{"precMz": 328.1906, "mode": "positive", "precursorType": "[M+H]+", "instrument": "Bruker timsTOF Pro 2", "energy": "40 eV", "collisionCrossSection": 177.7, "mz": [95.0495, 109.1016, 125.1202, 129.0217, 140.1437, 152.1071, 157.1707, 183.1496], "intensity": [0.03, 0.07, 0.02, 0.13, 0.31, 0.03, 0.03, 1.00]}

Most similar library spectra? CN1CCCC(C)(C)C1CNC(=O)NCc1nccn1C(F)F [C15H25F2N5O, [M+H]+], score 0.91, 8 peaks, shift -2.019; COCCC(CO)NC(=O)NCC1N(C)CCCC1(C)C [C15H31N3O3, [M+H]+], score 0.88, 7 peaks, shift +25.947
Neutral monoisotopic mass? 327.1826
Which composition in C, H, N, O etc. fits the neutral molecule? C15H26ClN5O
Which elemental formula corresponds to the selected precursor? C15H27ClN5O+
Can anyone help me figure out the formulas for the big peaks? 183.1496 C10H19N2O+; 157.1707 C9H21N2+; 140.1437 C9H18N+; 129.0217 C5H6ClN2+; 109.1016 C8H13+
From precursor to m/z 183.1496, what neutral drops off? C5H8ClN3
Structure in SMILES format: N(CC1N(C)CCCC1(C)C)C(=O)NCc1nn(C)cc1Cl
